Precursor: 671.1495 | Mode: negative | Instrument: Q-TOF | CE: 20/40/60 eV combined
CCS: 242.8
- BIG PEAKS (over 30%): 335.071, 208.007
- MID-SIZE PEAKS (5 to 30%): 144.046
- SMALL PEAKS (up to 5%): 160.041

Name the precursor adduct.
[2M-H]-
Neutral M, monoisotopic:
336.0780
State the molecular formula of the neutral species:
C15H16N2O5S
What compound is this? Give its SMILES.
O=C(O)C1CCCCN1S(=O)(=O)c1ccccc1-c1ccno1
